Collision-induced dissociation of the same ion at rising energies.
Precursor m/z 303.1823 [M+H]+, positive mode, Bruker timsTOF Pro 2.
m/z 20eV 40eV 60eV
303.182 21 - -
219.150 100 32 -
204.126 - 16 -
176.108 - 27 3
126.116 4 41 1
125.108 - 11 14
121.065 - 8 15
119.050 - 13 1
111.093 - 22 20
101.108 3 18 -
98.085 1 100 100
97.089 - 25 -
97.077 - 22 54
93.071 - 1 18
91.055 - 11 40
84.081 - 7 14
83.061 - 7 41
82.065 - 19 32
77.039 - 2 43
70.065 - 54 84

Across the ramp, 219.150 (C13H19N2O+) is the base peak at the low end and 98.085 (C5H10N2+) at the high end.
Fragments: 219.150 C13H19N2O+, 204.126 C12H16N2O+, 176.108 C11H14NO+, 126.116 C7H14N2+, 125.108 C7H13N2+, 121.065 C8H9O+, 119.050 C8H7O+, 111.093 C6H11N2+
Formula: C16H22N4O2
Smiles: N1(Cc2nnc(C)o2)CCN(CCOc2ccccc2)CC1
